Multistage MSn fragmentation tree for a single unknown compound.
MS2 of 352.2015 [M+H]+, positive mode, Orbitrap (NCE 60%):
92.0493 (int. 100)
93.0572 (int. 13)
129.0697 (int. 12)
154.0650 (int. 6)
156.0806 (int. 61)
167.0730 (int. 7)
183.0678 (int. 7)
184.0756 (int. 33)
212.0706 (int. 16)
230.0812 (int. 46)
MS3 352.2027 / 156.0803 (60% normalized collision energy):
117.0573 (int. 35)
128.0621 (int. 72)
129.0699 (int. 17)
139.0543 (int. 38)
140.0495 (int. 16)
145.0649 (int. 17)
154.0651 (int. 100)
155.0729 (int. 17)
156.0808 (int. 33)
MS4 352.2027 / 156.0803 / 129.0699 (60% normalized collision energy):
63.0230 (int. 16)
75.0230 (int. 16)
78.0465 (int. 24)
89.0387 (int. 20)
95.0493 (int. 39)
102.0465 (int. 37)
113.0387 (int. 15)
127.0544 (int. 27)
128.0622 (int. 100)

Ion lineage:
C21H26N3O2+, minus C10H16N2O2 gives C11H10N+, minus CHN gives C10H9+
FORMULA: C21H25N3O2
SMILES: C12CCN(C(=O)c3cccc(OCc4cccnc4)c3)CCC1CNC2
